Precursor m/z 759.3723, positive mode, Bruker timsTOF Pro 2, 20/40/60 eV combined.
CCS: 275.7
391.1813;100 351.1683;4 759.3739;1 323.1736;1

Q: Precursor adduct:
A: [2M+Na]+
Q: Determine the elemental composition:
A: C19H26F2N2O3
Q: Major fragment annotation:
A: 351.1683 C19H24N2NaO3+
Q: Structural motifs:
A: amide, benzene ring, piperidine
Q: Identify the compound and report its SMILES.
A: CC(C)(C)C1CCN(C(=O)CNC(=O)c2ccccc2OC(F)F)CC1
Q: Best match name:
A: N-[2-(4-tert-butylpiperidin-1-yl)-2-oxoethyl]-2-(difluoromethoxy)benzamide
